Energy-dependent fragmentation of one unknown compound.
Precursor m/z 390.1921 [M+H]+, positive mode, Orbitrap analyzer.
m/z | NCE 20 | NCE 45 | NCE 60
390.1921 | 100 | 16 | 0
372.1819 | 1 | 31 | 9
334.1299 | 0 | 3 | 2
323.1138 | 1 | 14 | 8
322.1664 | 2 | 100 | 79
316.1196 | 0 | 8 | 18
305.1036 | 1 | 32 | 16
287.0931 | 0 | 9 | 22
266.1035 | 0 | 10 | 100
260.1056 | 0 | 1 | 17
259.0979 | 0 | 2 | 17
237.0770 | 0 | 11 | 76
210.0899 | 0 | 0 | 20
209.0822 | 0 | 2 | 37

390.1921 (C22H24N5O2+) is most intense at low collision energy but is overtaken by 266.1035 (C14H12N5O+) at high collision energy.
FORMULA: C22H23N5O2
CLASS: Phenylpyridines
SMILES: C1(C)(C)CN(C(=O)c2ccc(-c3cccc4nc(NC(=O)C5CC5)nn34)cc2)C1
NAME: Solcitinib
